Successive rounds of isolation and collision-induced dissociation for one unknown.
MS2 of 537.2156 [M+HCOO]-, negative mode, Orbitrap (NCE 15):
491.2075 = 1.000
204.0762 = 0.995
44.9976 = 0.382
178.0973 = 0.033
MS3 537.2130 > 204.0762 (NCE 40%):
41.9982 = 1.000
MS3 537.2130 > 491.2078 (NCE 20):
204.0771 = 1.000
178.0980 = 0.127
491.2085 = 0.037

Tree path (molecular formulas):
C28H30FN4O6- -(CH2O2)-> C27H28FN4O4-
Formula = C27H29FN4O4
Smiles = COc1cc2c(cc1OC)C(c1ccc(F)cc1)N(C(=O)NC(C)C(=O)NCc1ccccn1)CC2
